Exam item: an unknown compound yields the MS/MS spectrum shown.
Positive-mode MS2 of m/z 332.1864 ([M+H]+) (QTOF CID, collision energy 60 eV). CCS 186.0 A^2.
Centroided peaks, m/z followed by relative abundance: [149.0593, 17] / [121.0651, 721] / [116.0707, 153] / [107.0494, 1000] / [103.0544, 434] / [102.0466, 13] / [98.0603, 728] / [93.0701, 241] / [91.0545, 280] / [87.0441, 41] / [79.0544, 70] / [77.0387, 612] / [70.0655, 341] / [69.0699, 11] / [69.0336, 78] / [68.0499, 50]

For [M+H]+ the neutral molecule weighs 332.1864 - 1.0073 = 331.1791.
The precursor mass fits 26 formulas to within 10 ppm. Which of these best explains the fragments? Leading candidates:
C12H25N7O2S +0.2 ppm, 100%
C19H25NO4 +2.3 ppm, 100%
C13H26N5O3P +5.4 ppm, 100%
C12H22FN7O3 +7.0 ppm, 100%
C14H23F2N5O2 -8.6 ppm, 100%
Result: C19H25NO4 (+2.3 ppm, RDBE 8). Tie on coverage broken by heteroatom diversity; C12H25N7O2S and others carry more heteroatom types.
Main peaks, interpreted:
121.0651 C8H9O+, loss of C11H17NO3
116.0707 C5H10NO2+, loss of C14H16O2
107.0494 C7H7O+, loss of C12H19NO3
103.0544 C8H7+, loss of C11H19NO4
98.0603 C5H8NO+, loss of C14H18O3
93.0701 C7H9+, loss of C12H17NO4
91.0545 C7H7+, loss of C12H19NO4; benzyl/tropylium
77.0387 C6H5+, loss of C13H21NO4; phenyl
70.0655 C4H8N+, loss of C15H18O4; pyrrolinium (proline/pyrrolidine immonium)
Result: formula C19H25NO4, SMILES O=C(O)C1CCN(C(=O)CCc2cccc(OC3CCCC3)c2)C1
